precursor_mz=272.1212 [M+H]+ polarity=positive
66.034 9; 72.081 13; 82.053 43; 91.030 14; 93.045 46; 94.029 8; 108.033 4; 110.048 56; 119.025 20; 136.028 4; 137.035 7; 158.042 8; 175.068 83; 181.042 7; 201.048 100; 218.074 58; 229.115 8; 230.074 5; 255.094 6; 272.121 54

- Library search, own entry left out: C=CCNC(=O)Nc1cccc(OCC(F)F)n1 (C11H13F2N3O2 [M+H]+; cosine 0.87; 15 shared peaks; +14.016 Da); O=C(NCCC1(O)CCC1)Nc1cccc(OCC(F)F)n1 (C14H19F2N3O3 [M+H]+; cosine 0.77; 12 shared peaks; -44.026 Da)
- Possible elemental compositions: C12H15F2N3O2 (+2.5 ppm), C10H20F2NO3P (-3.6 ppm), C17H18ClN (+4.2 ppm), C7H16ClF2N7 (+5.7 ppm), C9H19F2N3O2S (-9.9 ppm); 17 CHNOPSFCl formulas within 10 ppm
- Formula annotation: C12H15F2N3O2
- Best-matching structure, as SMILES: O=C(NCC1CC1)Nc1cccc(OCC(F)F)n1
- Instrument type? Bruker timsTOF Pro 2
- Energy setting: stepped 20/40/60 eV
- Collision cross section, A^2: 162.3
